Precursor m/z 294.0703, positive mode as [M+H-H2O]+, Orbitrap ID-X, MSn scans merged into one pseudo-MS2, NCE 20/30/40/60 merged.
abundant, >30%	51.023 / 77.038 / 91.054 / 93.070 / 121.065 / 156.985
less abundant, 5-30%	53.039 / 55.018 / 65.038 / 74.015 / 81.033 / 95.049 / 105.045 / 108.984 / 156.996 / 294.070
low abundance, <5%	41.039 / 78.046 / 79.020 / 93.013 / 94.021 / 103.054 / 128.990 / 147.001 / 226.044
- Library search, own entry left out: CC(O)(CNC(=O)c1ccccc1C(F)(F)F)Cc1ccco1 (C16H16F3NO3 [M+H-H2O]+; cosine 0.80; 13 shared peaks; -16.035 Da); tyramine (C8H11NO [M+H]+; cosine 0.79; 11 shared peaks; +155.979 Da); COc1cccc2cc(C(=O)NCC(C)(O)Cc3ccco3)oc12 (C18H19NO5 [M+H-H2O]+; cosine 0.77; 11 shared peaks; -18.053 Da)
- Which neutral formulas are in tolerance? C12H16ClF2NO4 (0.0 ppm), C9H13N9S2 (+0.2 ppm), C13H11F6NO (-2.9 ppm), C15H15ClFNO3 (+3.7 ppm), C13H17ClF3NS (+4.4 ppm); 32 CHNOPSFCl formulas within 5 ppm
- Which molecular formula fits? C15H15ClFNO3
- Formula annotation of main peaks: 156.985 C7H3ClFO+, 121.065 C8H9O+, 93.070 C7H9+
- Which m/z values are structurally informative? 77.038 = phenyl
- Connectivity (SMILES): CC(O)(CNC(=O)c1c(F)cccc1Cl)Cc1ccco1
